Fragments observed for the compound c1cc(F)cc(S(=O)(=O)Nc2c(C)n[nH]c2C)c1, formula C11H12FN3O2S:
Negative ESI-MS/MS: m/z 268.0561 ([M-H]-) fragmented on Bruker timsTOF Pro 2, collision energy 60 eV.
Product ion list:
strong (>30%): 75.0244 95.0307
medium (5-30%): 63.9632 111.0252
weak (<5%): 91.0187 158.9927
CCS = 153.9
